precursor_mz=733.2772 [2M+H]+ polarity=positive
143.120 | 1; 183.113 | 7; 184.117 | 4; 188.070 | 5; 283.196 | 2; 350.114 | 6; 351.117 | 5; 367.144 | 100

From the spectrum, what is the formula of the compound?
C16H22N4O4S
Structural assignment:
c1(N2CC(C(=O)N3CCNC(C)C3)CC2=O)cccc(S(N)(=O)=O)c1
Which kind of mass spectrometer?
Bruker timsTOF Pro 2
Which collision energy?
40 eV
Collision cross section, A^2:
247.3
